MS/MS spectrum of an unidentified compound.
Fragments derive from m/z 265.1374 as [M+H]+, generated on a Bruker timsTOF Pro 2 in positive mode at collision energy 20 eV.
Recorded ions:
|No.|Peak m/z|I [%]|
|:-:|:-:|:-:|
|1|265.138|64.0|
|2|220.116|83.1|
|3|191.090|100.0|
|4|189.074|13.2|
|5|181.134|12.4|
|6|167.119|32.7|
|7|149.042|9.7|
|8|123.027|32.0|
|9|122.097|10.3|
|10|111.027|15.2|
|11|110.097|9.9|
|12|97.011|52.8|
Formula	C14H20N2OS
Smiles	NC(=O)CN1CCCCCC1C=Cc1cccs1
